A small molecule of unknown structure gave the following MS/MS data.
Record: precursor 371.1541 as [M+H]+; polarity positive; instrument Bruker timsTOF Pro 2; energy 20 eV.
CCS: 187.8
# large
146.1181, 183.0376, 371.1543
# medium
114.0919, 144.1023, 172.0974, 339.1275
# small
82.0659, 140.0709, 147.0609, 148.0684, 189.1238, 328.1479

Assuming [M+H]+, what neutral mass results? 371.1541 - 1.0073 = 370.1468 Da.
90 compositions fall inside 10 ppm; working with C18H24ClFN2O3 (+2.4 ppm; RDBE 7).
How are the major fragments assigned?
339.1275 C17H21ClFN2O2+, loss of methanol (CH4O)
183.0376 C10H9ClF+, loss of C8H16N2O3
172.0974 C8H14NO3+, loss of C10H11ClFN
146.1181 C7H16NO2+, loss of C11H9ClFNO
144.1023 C7H14NO2+, loss of C11H11ClFNO
114.0919 C6H12NO+, loss of C12H13ClFNO2
82.0659 C5H8N+, loss of C13H17ClFNO3
Annotated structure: (2S,4S)-N-[(3-chloro-4-fluorophenyl)(cyclopropyl)methyl]-4-methoxy-2-(methoxymethyl)pyrrolidine-1-carboxamide (C18H24ClFN2O3), COCC1CC(OC)CN1C(=O)NC(c1ccc(F)c(Cl)c1)C1CC1
